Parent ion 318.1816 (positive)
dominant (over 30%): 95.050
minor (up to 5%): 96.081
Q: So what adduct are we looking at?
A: [M+H]+
Q: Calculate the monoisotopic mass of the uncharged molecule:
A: 317.1739
Q: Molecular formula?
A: C17H23N3O3
Q: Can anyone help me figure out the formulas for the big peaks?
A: 95.050 C6H7O+
Q: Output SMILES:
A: Cc1ccoc1CN1CCCC(O)(Cc2nc(C3CC3)no2)C1
Q: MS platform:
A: Bruker timsTOF Pro 2
Q: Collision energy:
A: 60 eV
Q: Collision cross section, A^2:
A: 175.5
